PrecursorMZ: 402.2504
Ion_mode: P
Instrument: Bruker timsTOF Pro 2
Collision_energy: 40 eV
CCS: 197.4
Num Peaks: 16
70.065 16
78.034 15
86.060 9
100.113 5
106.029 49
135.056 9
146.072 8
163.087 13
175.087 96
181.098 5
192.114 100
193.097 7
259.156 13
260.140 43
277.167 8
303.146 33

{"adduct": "[M+H]+", "fragments": "303.146 C15H19N4O3+; 260.140 C14H18N3O2+; 259.156 C14H19N4O+; 192.114 C10H14N3O+; 175.087 C10H11N2O+; 106.029 C6H4NO+; 78.034 C5H4N+; 70.065 C4H8N+", "formula": "C21H31N5O3", "rdbe": "9", "smiles": "O=C(CCCNC(=O)NC1CCCCC1)NC1CCN(C(=O)c2ccccn2)C1", "name": "4-[(cyclohexylcarbamoyl)amino]-N-[1-(pyridine-2-carbonyl)pyrrolidin-3-yl]butanamide"}
